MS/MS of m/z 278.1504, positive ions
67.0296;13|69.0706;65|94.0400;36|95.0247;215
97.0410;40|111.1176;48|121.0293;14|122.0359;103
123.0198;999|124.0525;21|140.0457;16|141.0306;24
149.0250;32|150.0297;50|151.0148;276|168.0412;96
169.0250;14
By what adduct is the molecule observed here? [M+H]+
Monoisotopic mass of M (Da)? 277.1426
Elemental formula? C14H19N3O3
Ion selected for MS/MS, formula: C14H20N3O3+
Give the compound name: 5-[(1-cyclohexylethyl)carbamoyl]pyrazine-2-carboxylic acid
Output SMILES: CC(NC(=O)c1cnc(C(=O)O)cn1)C1CCCCC1
Instrument: Bruker timsTOF Pro 2
CE: 40 eV
Collision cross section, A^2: 170.1
